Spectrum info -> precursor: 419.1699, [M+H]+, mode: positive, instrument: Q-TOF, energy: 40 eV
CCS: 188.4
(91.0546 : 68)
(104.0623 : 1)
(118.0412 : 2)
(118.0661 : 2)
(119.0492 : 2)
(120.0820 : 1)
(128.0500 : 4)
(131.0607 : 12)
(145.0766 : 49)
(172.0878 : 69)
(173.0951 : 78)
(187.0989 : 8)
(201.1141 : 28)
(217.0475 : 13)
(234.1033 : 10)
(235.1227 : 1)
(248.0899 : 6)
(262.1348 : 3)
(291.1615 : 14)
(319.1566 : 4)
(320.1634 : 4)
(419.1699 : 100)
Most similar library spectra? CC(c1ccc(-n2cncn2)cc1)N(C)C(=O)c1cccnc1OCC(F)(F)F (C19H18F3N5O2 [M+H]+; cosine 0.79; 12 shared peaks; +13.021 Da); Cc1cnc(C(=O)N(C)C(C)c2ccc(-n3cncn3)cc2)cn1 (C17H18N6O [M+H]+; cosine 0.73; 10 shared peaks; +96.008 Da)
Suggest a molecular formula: C21H21F3N4O2
Major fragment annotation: 248.0899 C11H13F3NO2+; 217.0475 C10H8F3O2+; 91.0546 C7H7+
Give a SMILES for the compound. c1cc(C(C)N(C)C(=O)c2ccc(COCC(F)(F)F)cc2)ccc1-n1cncn1
So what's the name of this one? N-methyl-N-{1-[4-(1H-1,2,4-triazol-1-yl)phenyl]ethyl}-4-[(2,2,2-trifluoroethoxy)methyl]benzamide
